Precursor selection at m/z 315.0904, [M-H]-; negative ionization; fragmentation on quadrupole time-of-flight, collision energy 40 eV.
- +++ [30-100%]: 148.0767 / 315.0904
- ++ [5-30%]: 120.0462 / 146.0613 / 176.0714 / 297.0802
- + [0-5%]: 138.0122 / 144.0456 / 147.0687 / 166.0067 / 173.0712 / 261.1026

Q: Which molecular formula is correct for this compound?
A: C17H17ClN2O2
Q: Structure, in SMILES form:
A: O=C(NCc1cccc(Cl)c1)c1cc2c([nH]c1=O)CCCC2
